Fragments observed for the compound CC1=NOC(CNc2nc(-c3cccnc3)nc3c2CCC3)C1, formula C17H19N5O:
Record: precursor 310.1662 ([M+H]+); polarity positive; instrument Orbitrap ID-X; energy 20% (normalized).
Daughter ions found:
# Tall (>30%)
310.1662
# Medium (5-30%)
213.1133 253.1448
# Short (<5%)
292.1560
